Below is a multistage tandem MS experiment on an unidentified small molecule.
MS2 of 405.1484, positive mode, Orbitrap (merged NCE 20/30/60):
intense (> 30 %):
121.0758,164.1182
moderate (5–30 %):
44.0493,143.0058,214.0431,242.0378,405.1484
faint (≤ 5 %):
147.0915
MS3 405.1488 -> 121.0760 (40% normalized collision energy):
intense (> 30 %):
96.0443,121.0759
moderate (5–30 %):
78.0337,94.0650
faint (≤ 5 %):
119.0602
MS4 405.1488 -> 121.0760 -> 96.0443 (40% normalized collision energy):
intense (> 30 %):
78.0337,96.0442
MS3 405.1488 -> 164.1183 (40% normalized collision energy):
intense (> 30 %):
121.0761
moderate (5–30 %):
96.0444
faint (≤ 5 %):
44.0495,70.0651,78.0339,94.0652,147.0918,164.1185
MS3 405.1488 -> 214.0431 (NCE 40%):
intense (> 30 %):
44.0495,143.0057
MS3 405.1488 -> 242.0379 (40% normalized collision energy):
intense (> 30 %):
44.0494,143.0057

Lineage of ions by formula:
C20H23ClFN4O2+ -(C13H14ClFN2O2)-> C7H9N2+
C20H23ClFN4O2+ -(C11H9ClFNO2)-> C9H14N3+
C20H23ClFN4O2+ -(C10H13N3O)-> C10H10ClFNO+
C20H23ClFN4O2+ -(C9H13N3)-> C11H10ClFNO2+
Adduct	[M+H]+
Formula	C20H22ClFN4O2
Smiles	CC(NC(=O)Cc1c(F)cccc1Cl)C(=O)N1CCN(c2ccccn2)CC1
Name	2-(2-CHLORO-6-FLUOROPHENYL)-N-{1-OXO-1-[4-(PYRIDIN-2-YL)PIPERAZIN-1-YL]PROPAN-2-YL}ACETAMIDE
